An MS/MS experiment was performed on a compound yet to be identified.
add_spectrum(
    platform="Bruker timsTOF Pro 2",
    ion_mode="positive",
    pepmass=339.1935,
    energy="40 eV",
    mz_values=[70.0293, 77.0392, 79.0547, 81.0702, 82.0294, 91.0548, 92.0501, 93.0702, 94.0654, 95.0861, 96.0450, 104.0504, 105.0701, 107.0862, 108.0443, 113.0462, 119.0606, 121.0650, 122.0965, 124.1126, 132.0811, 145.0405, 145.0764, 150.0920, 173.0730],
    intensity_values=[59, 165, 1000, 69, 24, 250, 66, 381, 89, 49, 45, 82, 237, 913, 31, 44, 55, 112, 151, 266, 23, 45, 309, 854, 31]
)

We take [M+H]+, so the intact neutral weighs 339.1935 - 1.0073 = 338.1862 Da.
Of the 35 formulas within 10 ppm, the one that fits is C18H22N6O (+2.1 ppm, RDBE 11).
Going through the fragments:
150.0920 C9H12NO+, loss of C9H11N5
145.0764 C9H9N2+, loss of C9H14N4O
124.1126 C8H14N+, loss of C10H9N5O
107.0862 C8H11+, loss of C10H12N6O
105.0701 C8H9+, loss of C10H14N6O
93.0702 C7H9+, loss of C11H14N6O
91.0548 C7H7+, loss of C11H16N6O
79.0547 C6H7+, loss of C12H16N6O
77.0392 C6H5+, loss of C12H18N6O; phenyl
Candidate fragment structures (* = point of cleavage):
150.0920 *C(=O)N1CC2CC=CCC2C1
124.1126 *N1CC2CC=CCC2C1
107.0862 *CC1CC=CCC1C*
105.0701 *CC1CC=CCC1C*
Everything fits CC(NC(=O)N1CC2CC=CCC2C1)c1nnnn1-c1ccccc1, a C18H22N6O molecule.
